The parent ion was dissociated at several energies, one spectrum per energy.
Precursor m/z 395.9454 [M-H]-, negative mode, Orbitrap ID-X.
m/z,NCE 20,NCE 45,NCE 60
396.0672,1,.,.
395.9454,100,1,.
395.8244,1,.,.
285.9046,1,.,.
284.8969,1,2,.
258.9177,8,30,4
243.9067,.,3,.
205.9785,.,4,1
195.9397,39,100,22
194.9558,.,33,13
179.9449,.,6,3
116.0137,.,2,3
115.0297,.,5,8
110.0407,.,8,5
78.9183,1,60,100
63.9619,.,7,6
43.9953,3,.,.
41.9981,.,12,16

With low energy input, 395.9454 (C14H8BrFN3O3S-) is the prominent product ion; with high energy input, 78.9183 (Br-) is.
Fragments: 258.9177 C7H4BrN2O2S-; 78.9183 Br-; 41.9981 CNO-
Formula: C14H9BrFN3O3S
Smiles: N#Cc1cc(Br)cc(S(=O)(=O)NC(=O)Cc2ccc(F)cn2)c1
